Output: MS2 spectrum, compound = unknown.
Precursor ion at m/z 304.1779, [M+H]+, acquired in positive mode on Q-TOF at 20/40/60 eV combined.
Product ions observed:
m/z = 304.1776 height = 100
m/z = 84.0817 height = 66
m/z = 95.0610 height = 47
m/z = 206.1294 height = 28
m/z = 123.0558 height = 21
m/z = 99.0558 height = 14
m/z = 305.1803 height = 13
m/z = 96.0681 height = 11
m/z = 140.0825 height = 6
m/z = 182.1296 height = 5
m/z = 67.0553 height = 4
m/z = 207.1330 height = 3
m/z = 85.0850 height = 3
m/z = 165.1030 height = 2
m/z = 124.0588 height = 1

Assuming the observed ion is [M+H]+, M is 304.1779 - 1.0073 = 303.1706 Da.
Accurate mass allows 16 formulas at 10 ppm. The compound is C15H21N5O2 (+3.6 ppm, 8 rings plus double bonds).
Taking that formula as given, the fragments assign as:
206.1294 C11H16N3O+, loss of C4H6N2O
182.1296 C9H16N3O+, loss of C6H6N2O
140.0825 C6H10N3O+, loss of C9H12N2O
123.0558 C6H7N2O+, loss of C9H15N3O
99.0558 C4H7N2O+, loss of C11H15N3O
95.0610 C5H7N2+, loss of C10H15N3O2
84.0817 C5H10N+, loss of C10H12N4O2
The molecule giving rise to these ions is Cn1cc(OC2CCCC2NC(=O)Cc2ccnn2C)cn1 (C15H21N5O2).
